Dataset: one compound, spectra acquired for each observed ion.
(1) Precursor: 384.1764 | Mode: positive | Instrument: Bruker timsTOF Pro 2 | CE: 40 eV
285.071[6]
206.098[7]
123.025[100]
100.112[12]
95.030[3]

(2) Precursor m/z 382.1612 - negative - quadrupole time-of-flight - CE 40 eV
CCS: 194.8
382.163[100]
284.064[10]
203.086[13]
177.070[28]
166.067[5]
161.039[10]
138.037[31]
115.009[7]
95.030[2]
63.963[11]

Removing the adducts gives 383.1691 from 384.1764 as [M+H]+; 383.1685 from 382.1612 as [M-H]-.
1. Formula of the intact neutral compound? C18H26FN3O3S
2. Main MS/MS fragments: from the [M+H]+ precursor, 285.071 C12H14FN2O3S+; 206.098 C12H13FNO+; 123.025 C7H4FO+; 100.112 C6H14N+
3. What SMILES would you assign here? C1CN(C(=O)c2ccccc2F)CCC1NS(=O)(=O)N1CCCCCC1
4. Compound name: N-[1-(2-fluorobenzoyl)piperidin-4-yl]azepane-1-sulfonamide
